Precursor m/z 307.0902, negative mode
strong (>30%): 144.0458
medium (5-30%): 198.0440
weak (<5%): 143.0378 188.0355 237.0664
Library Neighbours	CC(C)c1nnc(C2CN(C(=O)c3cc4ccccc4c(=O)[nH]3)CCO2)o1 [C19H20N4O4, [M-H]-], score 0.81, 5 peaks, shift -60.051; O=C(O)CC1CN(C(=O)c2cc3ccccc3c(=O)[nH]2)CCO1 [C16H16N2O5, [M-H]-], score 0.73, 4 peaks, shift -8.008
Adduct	[M-H]-
Neutral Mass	308.0972
Candidate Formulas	C15H14F2N2O3 (+0.7 ppm), C16H18FO3P (-0.9 ppm), C12H19Cl2FN4 (+1.3 ppm), C9H19ClF2N2O5 (+7.9 ppm), C8H17FN8S2 (-8.7 ppm); 56 CHNOPSFCl formulas within 10 ppm
Formula	C15H14F2N2O3
Fragments	237.0664 C14H9N2O2-, 198.0440 C11H6N2O2-, 144.0458 C9H6NO-
Smiles	O=C(c1cc2ccccc2c(=O)[nH]1)N1CC(F)(F)CC1CO
Instrument	Bruker timsTOF Pro 2
Collision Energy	40 eV
Ccs	164.9
